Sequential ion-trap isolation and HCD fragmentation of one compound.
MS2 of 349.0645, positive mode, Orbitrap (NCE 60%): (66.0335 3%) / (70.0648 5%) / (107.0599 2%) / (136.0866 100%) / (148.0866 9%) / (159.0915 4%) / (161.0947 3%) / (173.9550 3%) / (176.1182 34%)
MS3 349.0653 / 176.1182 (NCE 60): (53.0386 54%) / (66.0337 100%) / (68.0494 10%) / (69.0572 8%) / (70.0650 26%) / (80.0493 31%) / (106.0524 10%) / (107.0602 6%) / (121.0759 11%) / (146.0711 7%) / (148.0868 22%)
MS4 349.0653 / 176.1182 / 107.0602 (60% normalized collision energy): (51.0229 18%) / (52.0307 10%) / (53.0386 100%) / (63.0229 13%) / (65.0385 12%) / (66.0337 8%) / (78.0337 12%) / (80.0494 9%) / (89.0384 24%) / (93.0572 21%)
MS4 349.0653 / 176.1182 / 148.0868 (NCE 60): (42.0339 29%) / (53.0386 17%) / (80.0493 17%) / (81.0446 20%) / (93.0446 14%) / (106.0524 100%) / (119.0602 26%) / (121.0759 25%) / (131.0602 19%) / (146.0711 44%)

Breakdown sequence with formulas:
C15H18BrN4O+, minus C5H4BrNO gives C10H14N3+, minus C4H7N gives C6H7N2+
C15H18BrN4O+, minus C5H4BrNO gives C10H14N3+, minus C2H4 gives C8H10N3+
Question: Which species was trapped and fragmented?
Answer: [M+H]+
Question: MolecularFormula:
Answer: C15H17BrN4O
Question: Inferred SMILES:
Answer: Cc1ncnc(N2CCC(Oc3ccncc3Br)C2)c1C
